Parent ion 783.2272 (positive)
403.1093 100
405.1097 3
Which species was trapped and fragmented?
[2M+Na]+
From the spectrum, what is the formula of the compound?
C21H20N2O3S
Instrument:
Bruker timsTOF Pro 2
Collision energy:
stepped 20/40/60 eV
CCS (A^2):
269.6
